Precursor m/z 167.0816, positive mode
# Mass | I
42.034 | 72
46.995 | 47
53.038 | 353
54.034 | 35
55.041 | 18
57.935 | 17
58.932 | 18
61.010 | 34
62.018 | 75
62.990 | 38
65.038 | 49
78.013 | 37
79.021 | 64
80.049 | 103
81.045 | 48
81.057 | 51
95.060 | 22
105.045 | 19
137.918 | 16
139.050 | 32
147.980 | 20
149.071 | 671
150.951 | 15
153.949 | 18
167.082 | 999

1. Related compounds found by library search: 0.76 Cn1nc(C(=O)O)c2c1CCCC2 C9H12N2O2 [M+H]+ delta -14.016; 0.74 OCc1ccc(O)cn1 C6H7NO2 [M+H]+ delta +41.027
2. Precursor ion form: [M+H]+
3. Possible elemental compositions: C8H10N2O2 (+0.6 ppm)
4. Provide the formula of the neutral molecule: C8H10N2O2
5. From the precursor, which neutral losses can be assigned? H2O (water) to 149.071; C2H4 (ethylene) to 139.050
6. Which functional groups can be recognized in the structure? carboxylic acid; pyrazole
7. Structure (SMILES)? Cn1nc(C(=O)O)cc1C1CC1
8. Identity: 5-cyclopropyl-1-methyl-1h-pyrazole-3-carboxylic acid
9. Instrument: Orbitrap ID-X
10. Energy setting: NCE 20/45/60 merged
